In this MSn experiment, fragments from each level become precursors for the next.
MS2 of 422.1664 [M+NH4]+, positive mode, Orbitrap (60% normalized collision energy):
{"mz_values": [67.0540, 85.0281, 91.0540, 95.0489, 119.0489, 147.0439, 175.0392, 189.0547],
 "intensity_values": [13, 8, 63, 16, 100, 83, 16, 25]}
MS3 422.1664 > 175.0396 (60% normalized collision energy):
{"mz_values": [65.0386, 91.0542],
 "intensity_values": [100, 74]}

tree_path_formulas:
C17H28NO11+ -(C7H21NO8)-> C10H7O3+
Question: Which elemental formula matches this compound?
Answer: C17H24O11
Question: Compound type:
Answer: Lipids and lipid-like molecules > Prenol lipids > Terpene glycosides
Question: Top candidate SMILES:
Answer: COC(=O)C1=COC(OC2OC(CO)C(O)C(O)C2O)C2C(CO)=CC(O)C12
Question: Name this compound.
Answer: Deacetylasperulosidic acid methyl ester
